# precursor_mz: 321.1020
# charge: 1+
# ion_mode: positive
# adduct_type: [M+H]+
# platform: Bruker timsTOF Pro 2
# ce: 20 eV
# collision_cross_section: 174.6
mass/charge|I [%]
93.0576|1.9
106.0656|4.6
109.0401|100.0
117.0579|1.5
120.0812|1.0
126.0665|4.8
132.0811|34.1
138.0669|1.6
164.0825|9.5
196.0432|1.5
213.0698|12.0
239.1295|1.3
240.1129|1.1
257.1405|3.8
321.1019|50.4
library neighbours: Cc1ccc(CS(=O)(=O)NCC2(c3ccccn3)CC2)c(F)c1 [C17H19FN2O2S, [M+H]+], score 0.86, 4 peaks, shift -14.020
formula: C14H16N4O3S
precursor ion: C14H17N4O3S+
rdbe: 9
groups: amide, aniline nitrogen, sulfonamide, benzene ring, pyrazole
smiles: O=C(c1cc(C)n[nH]1)N1CC(S(=O)(=O)Nc2ccccc2)C1
